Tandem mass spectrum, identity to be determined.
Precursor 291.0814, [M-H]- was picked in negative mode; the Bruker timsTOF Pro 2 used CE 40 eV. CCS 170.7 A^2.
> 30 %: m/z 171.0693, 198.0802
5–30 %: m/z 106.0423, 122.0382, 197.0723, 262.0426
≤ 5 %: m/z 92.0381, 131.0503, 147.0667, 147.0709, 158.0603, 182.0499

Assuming [M-H]-, what neutral mass results? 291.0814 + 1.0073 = 292.0887 Da.
Accurate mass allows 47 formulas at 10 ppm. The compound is C14H16N2O3S (+1.8 ppm, 8 rings plus double bonds).
Formulas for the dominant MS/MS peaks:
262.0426 C12H10N2O3S-, loss of C2H5
106.0423 C7H6O-, loss of C7H9N2O2S
92.0381 C5H4N2-, loss of C9H11O3S
Structural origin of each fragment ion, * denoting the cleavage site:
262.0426 *Oc1ccc(S(=O)(=O)Nc2ccncc2)cc1C
106.0423 *Oc1ccc(*)cc1C
92.0381 *Nc1ccncc1
So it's c1c(S(=O)(=O)Nc2ccncc2)ccc(OCC)c1C, which fits C14H16N2O3S.
